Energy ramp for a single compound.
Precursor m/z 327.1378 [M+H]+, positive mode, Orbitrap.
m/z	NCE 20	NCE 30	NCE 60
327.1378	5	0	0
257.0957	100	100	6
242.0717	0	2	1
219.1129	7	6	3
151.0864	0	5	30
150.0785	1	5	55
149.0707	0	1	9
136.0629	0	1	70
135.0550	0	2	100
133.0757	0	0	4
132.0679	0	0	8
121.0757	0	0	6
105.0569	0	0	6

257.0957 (C11H17N2O3S+) rules the low-energy spectrum, and 135.0550 (C7H7N2O+) rules the high-energy one.
fragments	257.0957 C11H17N2O3S+; 151.0864 C8H11N2O+; 150.0785 C8H10N2O+; 136.0629 C7H8N2O+; 135.0550 C7H7N2O+
formula	C15H22N2O4S
smiles	CC1(C)COc2cc(NS(=O)(=O)C(C)C)ccc2N(C)C1=O
